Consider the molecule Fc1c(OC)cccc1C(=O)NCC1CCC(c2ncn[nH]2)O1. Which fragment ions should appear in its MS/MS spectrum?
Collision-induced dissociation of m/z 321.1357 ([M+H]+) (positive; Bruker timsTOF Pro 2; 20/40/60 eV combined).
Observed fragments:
strong [> 30 %]: 153.0356 [C8H6FO2+] 321.1363 [C15H18FN4O3+]
medium [5–30 %]: 110.0170 125.0404 [C7H6FO+] 134.0722 152.0824 303.1257 [C15H16FN4O2+]
Ion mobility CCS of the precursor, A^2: 175.2
